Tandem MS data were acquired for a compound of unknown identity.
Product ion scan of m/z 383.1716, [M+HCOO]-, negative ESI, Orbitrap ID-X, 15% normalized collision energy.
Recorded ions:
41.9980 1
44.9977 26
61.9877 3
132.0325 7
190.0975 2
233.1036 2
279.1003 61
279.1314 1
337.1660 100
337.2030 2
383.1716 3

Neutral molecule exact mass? 338.1743. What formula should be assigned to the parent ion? C20H23N4O4-. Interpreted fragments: 337.1660 C19H21N4O2-, 132.0325 C7H4N2O-. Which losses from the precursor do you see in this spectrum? CH2O2 (formic acid from the adduct) to 337.1660. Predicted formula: C19H22N4O2. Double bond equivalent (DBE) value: 11. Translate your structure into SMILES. CN(C)Cc1noc2ccc(NC(=O)NCCc3ccccc3)cc12.
